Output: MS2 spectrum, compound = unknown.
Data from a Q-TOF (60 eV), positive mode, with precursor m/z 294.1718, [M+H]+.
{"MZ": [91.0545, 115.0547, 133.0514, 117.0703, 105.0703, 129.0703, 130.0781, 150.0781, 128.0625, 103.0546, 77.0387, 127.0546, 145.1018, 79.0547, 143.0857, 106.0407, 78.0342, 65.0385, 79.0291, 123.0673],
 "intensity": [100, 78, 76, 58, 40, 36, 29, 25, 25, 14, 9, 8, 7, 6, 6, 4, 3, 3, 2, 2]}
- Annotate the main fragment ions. 133.0514 C6H5N4+, 115.0547 C9H7+, 91.0545 C7H7+
- Suggest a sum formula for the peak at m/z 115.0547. C9H7+
- Which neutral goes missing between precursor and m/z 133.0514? C11H15N
- Elemental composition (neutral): C17H19N5
- Sum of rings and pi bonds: 11
- Identify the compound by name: 1-methyl-N-{6,7,8,9-tetrahydro-5H-benzo[7]annulen-7-yl}-1H-pyrazolo[3,4-d]pyrimidin-4-amine
- Enter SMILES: Cn1ncc2c(NC3CCc4ccccc4CC3)ncnc21
